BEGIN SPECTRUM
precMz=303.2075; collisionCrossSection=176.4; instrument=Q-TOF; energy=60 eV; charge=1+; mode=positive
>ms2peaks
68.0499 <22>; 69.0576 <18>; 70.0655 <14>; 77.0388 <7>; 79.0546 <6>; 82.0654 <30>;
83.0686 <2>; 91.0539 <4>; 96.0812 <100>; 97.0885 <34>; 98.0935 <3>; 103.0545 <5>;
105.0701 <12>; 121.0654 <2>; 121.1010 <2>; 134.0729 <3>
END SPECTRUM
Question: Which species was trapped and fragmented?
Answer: [M+H]+
Question: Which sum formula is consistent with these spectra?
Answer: C18H26N2O2
Question: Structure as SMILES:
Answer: Cc1cccc(C)c1OCCN1CCCC1C(=O)NC1CC1
